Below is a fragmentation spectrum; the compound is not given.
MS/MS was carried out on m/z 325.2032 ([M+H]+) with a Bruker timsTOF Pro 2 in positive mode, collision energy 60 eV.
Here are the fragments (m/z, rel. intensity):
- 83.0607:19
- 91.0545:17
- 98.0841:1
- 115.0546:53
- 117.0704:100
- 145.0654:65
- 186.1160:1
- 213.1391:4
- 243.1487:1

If [M+H]+ is correct, the neutral compound is 325.2032 - 1.0073 = 324.1959 Da.
Elemental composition C19H24N4O (+2.8 ppm, RDBE 10), picked from 23 formulas within 10 ppm.
With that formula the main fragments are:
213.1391 C14H17N2+, loss of C5H8N2O
145.0654 C10H9O+, loss of C9H16N4
117.0704 C9H9+, loss of C10H16N4O
115.0546 C9H7+, loss of C10H18N4O
91.0545 C7H7+, loss of C12H18N4O; benzyl/tropylium
83.0607 C4H7N2+, loss of C15H18N2O
Fragment-to-structure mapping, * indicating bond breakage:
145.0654 *C(=O)c1cccc2c1CCC2
117.0704 *c1cccc2c1CCC2
115.0546 *c1cccc2c1CCC2
83.0607 *c1nccn1C
Annotated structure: 4-(2,3-dihydro-1H-indene-4-carbonyl)-1-methyl-2-(1-methyl-1H-imidazol-2-yl)piperazine (C19H24N4O), N1(C(=O)c2cccc3c2CCC3)CCN(C)C(c2nccn2C)C1
